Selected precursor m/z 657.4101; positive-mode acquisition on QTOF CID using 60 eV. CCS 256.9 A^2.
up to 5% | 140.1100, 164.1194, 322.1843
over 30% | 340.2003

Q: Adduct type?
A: [2M+Na]+
Q: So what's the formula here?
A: C18H27N3O2
Q: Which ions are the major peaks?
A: 340.2003 C18H27N3NaO2+
Q: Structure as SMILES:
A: C(NC(=O)CN1CCCCCCC1=O)c1cccc(N(C)C)c1
